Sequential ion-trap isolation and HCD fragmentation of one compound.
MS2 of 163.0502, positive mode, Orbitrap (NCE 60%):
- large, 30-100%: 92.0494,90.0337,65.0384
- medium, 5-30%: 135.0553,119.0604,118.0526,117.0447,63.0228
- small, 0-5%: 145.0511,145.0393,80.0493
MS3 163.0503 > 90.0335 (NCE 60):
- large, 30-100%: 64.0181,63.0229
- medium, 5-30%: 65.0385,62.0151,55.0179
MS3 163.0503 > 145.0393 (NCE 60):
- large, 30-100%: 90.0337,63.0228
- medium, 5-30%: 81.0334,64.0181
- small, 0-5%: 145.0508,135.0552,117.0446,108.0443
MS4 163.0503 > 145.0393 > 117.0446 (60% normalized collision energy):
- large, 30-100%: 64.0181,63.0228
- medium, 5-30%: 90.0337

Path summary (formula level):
C8H7N2O2+ -(H2O)-> C8H5N2O+ -(CO)-> C7H5N2+
1. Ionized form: [M+H]+
2. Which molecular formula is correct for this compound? C8H6N2O2
3. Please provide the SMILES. O=C(O)c1cccc2[nH]ncc12
4. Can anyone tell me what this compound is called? 1H-Indazole-4-carboxylic Acid
